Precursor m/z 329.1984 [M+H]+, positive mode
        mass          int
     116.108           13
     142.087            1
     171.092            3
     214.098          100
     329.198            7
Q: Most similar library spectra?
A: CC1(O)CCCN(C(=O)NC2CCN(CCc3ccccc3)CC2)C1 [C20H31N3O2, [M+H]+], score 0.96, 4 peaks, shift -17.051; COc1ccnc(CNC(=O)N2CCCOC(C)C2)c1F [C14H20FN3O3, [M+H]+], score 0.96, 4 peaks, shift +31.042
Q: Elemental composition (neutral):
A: C18H24N4O2
Q: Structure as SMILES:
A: CC1CN(C(=O)NCCc2ccn(-c3ccccc3)n2)CC(C)O1
Q: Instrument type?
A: Bruker timsTOF Pro 2
Q: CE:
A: 20 eV
